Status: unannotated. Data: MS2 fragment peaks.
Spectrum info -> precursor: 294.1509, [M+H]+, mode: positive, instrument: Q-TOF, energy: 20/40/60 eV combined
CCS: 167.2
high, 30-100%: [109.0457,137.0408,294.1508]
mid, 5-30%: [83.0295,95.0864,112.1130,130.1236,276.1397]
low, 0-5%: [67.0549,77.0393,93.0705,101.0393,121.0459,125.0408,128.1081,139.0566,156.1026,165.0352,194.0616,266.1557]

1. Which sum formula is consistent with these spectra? C16H20FNO3
2. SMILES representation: CC1CCC(CO)CN1C(=O)C1Cc2cc(F)ccc2O1
3. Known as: [1-(5-fluoro-2,3-dihydro-1-benzofuran-2-carbonyl)-6-methylpiperidin-3-yl]methanol
